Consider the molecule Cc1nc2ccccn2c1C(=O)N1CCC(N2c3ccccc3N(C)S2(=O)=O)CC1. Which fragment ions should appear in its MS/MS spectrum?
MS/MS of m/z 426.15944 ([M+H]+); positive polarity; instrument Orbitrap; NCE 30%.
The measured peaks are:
188.08133 | 0.44; 187.12259 | 1.00; 176.08151 | 0.32; 159.09129 | 0.30; 159.05475 | 0.22; 133.07584 | 0.10; 119.06030 | 0.09
